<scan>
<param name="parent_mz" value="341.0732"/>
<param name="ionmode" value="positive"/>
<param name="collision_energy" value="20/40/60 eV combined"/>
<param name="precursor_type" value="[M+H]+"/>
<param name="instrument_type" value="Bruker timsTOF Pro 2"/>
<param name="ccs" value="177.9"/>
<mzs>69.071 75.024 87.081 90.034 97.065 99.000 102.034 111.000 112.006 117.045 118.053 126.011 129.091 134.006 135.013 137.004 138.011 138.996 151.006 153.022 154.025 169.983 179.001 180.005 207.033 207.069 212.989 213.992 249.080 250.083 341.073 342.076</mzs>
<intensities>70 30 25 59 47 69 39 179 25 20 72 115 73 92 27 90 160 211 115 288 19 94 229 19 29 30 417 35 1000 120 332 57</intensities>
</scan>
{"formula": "C15H17ClN2O3S", "smiles": "CCCCC(Sc1nnc(-c2ccccc2Cl)o1)C(=O)OC"}
